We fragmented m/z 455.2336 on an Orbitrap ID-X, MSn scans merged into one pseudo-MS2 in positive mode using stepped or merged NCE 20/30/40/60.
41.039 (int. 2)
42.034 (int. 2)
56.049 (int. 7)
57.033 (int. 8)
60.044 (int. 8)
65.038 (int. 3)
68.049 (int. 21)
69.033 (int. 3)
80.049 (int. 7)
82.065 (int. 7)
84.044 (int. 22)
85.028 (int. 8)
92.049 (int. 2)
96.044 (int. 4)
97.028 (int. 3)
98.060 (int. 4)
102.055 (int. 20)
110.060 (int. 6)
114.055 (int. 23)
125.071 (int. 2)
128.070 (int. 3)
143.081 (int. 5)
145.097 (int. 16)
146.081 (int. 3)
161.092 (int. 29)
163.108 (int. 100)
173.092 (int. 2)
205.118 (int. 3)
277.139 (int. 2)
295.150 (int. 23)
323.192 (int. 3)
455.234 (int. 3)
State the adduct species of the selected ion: [M+H]+
Mass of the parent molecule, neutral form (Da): 454.2275
Formulas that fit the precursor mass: C17H33F2N6O4P (-1.3 ppm), C19H28F2N8O3 (+2.4 ppm), C28H35ClO3 (-2.5 ppm), C17H34N4O10 (-2.6 ppm), C27H27FN6 (-4.0 ppm); 73 CHNOPSFCl formulas within 5 ppm
What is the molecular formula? C17H34N4O10
Which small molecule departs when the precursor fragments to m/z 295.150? C6H12N2O3
Which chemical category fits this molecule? Carbohydrates and carbohydrate conjugates
To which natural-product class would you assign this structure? Carbohydrates / Polyols / Amino cyclitols
2D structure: NCC1OC(OC2C(N)CC(N)C(O)C2OC2OC(CO)C(O)C2O)C(N)C(O)C1O
What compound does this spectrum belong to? ribostamycin
Known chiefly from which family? Streptomycetaceae
